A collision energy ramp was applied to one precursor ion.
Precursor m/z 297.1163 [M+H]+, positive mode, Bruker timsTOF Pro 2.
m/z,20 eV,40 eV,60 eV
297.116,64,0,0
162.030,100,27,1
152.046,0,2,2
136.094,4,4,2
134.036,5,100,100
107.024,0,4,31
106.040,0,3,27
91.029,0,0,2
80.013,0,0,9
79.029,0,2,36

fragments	162.030 C7H4N3O2+; 106.040 C5H4N3+
formula	C13H14F2N4O2
name	5-[4-(difluoromethyl)piperidine-1-carbonyl]-1H,2H,3H-imidazo[4,5-b]pyridin-2-one
smiles	O=C(c1ccc2[nH]c(=O)[nH]c2n1)N1CCC(C(F)F)CC1
